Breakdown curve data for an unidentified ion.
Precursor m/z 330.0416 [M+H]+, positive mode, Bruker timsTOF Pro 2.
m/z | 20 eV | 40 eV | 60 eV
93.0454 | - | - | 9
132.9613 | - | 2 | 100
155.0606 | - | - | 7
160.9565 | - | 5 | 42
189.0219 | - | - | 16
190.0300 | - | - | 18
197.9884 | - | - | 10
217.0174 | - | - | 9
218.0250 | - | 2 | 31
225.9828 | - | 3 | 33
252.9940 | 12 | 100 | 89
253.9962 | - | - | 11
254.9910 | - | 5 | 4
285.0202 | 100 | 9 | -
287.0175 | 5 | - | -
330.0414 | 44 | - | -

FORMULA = C13H13Cl2N3O3
SMILES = COC1CC(C(N)=O)N(c2nc3cc(Cl)cc(Cl)c3o2)C1
